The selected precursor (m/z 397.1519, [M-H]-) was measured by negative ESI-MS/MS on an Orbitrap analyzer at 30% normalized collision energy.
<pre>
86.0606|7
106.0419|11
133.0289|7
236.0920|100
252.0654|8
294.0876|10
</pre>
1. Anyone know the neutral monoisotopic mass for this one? 398.1590
2. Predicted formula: C20H22N4O5
3. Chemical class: Phenylpropanoids and polyketides > Depsides and depsidones
4. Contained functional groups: ester, amide, guanidine, benzene ring
5. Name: Camostat Mesilate
6. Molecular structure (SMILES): CN(C)C(=O)COC(=O)Cc1ccc(OC(=O)c2ccc(N=C(N)N)cc2)cc1
